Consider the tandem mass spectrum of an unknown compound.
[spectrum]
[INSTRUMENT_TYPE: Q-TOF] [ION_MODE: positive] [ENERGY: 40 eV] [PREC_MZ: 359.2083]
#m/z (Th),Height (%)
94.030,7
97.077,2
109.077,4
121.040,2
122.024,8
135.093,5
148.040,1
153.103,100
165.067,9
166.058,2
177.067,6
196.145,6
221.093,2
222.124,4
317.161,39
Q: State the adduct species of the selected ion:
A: [M+H]+
Q: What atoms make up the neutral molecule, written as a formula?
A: C19H26N4O3
Q: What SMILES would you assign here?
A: Cc1cc(C)n(CC2CN(C(=O)c3cccc(OC(C)C)n3)CCO2)n1
Q: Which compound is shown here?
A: 2-[(3,5-dimethyl-1H-pyrazol-1-yl)methyl]-4-[6-(propan-2-yloxy)pyridine-2-carbonyl]morpholine
